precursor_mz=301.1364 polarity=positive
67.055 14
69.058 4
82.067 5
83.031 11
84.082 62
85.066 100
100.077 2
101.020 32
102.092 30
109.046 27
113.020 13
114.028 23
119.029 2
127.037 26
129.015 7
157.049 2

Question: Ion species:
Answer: [M+H]+
Question: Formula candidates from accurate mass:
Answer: C14H18F2N2O3 (+1.9 ppm), C18H21O2P (+4.0 ppm), C9H19ClF2N6O (+4.8 ppm), C8H19F2N6O2P (+5.4 ppm), C15H25O2PS (-7.2 ppm); 35 CHNOPSFCl formulas within 10 ppm
Question: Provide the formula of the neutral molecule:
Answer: C14H18F2N2O3
Question: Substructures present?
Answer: urea, benzene ring, aryl fluoride
Question: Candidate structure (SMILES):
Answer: O=C(NCCOc1ccc(F)cc1F)NCC1CCCO1
Question: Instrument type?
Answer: Bruker timsTOF Pro 2
Question: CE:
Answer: 60 eV
Question: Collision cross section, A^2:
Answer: 165.5
